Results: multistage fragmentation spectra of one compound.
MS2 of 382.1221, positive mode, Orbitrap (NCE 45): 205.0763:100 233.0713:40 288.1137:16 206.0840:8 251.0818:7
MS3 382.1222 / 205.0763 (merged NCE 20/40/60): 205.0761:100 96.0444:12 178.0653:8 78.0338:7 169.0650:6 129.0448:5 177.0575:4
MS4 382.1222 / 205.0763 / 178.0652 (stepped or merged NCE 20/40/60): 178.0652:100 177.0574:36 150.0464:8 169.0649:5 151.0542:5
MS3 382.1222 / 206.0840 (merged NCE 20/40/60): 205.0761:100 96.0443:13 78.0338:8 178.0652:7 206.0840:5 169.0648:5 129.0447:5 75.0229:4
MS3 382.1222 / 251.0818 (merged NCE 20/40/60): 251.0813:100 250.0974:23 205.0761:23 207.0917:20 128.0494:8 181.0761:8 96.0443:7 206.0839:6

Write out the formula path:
C20H20N3O3S+, minus C6H11NO3S gives C14H9N2+, minus CHN gives C13H8N+
Which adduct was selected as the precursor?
[M+H]+
Proposed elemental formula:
C20H19N3O3S
In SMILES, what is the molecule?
CSCCC(NC(=O)c1cc(-c2ccccn2)nc2ccccc12)C(=O)O
